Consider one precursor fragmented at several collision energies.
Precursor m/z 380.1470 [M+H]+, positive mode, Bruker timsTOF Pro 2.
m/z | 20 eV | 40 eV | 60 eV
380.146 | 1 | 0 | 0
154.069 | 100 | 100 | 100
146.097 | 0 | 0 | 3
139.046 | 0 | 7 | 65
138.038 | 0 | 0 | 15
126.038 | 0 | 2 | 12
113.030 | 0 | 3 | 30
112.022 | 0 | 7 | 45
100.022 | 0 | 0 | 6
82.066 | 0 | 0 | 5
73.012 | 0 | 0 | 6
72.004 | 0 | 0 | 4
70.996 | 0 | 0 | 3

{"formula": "C18H25N3O2S2", "name": "1-methyl-N-[2-(4-methyl-1,3-thiazol-2-yl)butan-2-yl]-1,2,3,4-tetrahydroquinoline-7-sulfonamide", "smiles": "CCC(C)(NS(=O)(=O)c1ccc2c(c1)N(C)CCC2)c1nc(C)cs1"}
